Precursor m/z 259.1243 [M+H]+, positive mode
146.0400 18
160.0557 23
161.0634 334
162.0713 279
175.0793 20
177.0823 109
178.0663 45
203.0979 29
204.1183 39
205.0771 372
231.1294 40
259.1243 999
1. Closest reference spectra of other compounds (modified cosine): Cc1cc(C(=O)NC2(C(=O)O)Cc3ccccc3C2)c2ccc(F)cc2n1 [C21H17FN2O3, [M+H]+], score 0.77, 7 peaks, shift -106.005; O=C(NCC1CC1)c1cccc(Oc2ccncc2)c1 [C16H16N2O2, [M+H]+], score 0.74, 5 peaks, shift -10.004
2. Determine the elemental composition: C15H15FN2O
3. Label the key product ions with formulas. 231.1294 C14H16FN2+; 205.0771 C11H10FN2O+; 177.0823 C10H10FN2+; 162.0713 C10H9FN+; 161.0634 C10H8FN+
4. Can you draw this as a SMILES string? Cc1cc(C(=O)NCC2CC2)c2ccc(F)cc2n1
5. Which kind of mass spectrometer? Orbitrap ID-X
6. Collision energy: merged NCE 20/45/60
